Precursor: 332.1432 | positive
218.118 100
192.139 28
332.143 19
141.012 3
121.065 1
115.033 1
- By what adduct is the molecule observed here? [M+H]+
- Uncharged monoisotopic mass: 331.1354
- Candidate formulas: C9H23ClFN7OS (+0.6 ppm), C17H21N3O2S (+1.4 ppm), C12H21F4N3OS (+5.4 ppm); 51 CHNOPSFCl formulas within 10 ppm
- Formula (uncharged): C17H21N3O2S
- Name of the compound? 2-[(2-methoxyphenyl)methyl]-N-[(1,3-thiazol-4-yl)methyl]pyrrolidine-1-carboxamide
- What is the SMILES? COc1ccccc1CC1CCCN1C(=O)NCc1cscn1
- Which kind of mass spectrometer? Bruker timsTOF Pro 2
- Collision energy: 20 eV
- Collision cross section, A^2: 172.8
